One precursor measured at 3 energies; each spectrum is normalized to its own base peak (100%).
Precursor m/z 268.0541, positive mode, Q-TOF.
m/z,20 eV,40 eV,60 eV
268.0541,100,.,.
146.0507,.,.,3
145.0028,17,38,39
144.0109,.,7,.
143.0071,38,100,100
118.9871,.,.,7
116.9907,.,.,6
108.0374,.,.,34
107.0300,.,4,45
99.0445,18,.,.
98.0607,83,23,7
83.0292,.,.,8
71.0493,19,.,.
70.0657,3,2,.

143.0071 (C7H5ClF+) becomes the base peak at high energy, while 268.0541 (C13H12ClFNO2+) holds that role at low energy.
What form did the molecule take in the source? [M+H-H2O]+. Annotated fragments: 143.0071 C7H5ClF+, 108.0374 C7H5F+, 107.0300 C7H4F+, 99.0445 C5H7O2+, 98.0607 C5H8NO+, 71.0493 C4H7O+. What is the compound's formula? C13H13ClFNO3. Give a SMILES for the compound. O=C(Cc1ccc(F)cc1Cl)NC1CC(C(=O)O)C1.
